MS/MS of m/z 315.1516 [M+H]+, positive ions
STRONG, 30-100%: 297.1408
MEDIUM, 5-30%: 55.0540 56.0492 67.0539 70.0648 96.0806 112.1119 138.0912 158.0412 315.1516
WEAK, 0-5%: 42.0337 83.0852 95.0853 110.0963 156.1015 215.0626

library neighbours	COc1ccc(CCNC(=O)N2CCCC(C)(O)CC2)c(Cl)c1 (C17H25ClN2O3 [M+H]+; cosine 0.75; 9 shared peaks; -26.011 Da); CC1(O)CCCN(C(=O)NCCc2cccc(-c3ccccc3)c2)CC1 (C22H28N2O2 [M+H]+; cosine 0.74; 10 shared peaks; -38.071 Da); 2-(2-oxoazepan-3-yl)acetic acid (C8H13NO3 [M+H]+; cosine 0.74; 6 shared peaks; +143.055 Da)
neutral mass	314.1442
formula	C15H20F2N2O3
smiles	CCC1(O)CCN(C(=O)Nc2cc(F)c(F)cc2OC)CC1
instrument	Orbitrap ID-X
collision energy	NCE 15/20/60 merged
